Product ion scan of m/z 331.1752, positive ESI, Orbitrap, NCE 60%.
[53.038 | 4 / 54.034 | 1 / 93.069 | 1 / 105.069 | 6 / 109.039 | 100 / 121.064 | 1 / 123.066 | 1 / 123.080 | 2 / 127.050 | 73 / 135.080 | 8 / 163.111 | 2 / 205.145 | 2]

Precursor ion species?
[M+H]+
Formula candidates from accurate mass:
C16H26O7 (+0.2 ppm), C11H27ClN4O5 (+2.8 ppm), C10H27N4O6P (+3.3 ppm), C17H22N4O3 (-3.8 ppm), C17H27FO3S (+4.3 ppm); 24 CHNOPSFCl formulas within 5 ppm
Formula:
C17H22N4O3
Q: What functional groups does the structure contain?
amide; benzene ring; pyrazole
Identify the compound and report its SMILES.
O=C(COc1cc(C)ccc1C(C)C)NNC(=O)c1cc(C)[nH]n1
